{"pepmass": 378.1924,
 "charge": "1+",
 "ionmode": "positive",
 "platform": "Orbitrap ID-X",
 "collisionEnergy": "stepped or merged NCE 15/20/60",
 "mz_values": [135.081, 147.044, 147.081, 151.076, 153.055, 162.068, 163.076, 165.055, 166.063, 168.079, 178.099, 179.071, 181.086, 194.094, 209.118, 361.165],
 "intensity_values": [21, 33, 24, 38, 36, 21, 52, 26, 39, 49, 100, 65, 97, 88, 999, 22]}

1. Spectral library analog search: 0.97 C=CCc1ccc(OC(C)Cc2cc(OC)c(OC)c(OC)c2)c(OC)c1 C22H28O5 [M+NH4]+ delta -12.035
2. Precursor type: [M+NH4]+
3. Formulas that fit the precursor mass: C12H22FN8O2P (-0.5 ppm), C18H24ClF3N2 (+1.6 ppm), C20H24O6 (+3.6 ppm); 39 CHNOPSFCl formulas within 5 ppm
4. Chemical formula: C20H24O6
5. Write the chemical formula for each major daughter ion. 209.118 C12H17O3+; 194.094 C11H14O3+; 181.086 C10H13O3+; 179.071 C10H11O3+; 178.099 C11H14O2+
6. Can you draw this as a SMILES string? COc1cc(C=O)ccc1OC(C)Cc1cc(OC)c(OC)c(OC)c1
